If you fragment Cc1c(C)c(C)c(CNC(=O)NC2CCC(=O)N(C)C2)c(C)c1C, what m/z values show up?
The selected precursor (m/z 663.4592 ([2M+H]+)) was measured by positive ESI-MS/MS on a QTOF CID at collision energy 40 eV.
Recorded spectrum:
strong (>30%): 184.1084 161.1328 155.0819
medium (5-30%): 332.2339 129.1025
CCS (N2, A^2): 251.6
